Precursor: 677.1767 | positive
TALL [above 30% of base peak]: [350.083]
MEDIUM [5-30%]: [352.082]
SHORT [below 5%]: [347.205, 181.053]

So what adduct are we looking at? [2M+Na]+. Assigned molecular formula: C18H17NO3S. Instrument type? Bruker timsTOF Pro 2. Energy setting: 40 eV. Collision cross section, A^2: 257.0.
